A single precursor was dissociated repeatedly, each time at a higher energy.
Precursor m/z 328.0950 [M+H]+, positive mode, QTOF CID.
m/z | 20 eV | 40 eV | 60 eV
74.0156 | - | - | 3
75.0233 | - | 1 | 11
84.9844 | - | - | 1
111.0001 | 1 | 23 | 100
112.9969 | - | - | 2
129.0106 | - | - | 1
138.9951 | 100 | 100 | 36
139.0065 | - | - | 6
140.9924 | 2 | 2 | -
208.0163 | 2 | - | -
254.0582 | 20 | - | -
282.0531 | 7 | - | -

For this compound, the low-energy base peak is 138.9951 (C7H4ClO+) and the high-energy base peak is 111.0001 (C6H4Cl+).
Question: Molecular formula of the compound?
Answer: C15H18ClNO5
Question: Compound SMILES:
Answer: CCOC(=O)C(C)(NC(=O)c1ccc(Cl)cc1)C(=O)OCC
Question: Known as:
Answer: 1,3-diethyl 2-[(4-chlorophenyl)formamido]-2-methylpropanedioate
